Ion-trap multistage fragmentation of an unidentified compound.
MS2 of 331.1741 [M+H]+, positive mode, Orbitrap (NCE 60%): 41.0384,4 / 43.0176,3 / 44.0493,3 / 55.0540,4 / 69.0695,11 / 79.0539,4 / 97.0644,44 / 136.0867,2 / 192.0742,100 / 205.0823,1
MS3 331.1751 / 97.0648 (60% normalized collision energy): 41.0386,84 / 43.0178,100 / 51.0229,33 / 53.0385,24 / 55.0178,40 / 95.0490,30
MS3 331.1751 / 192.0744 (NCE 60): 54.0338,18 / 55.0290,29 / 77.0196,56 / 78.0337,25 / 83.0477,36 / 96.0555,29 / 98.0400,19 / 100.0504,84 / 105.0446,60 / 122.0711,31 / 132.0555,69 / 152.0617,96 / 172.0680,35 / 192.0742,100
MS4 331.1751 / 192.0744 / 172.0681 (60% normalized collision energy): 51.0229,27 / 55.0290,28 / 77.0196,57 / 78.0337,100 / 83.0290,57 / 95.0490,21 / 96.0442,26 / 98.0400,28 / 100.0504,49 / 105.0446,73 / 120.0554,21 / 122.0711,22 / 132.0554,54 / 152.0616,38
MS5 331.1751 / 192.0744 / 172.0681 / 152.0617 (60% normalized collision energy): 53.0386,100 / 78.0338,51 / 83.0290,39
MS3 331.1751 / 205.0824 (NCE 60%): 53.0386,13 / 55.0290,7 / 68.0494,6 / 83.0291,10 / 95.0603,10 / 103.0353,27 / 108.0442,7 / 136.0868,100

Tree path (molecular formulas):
C15H22F3N4O+, minus C9H13F3N4 gives C6H9O+
C15H22F3N4O+, minus C8H13NO gives C7H9F3N3+, minus FH gives C7H8F2N3+, minus FH gives C7H7FN3+
Deduce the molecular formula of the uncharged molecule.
C15H21F3N4O
Tentative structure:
CN(Cc1nnc2n1CC(C(F)(F)F)CC2)C(=O)C1CC1(C)C
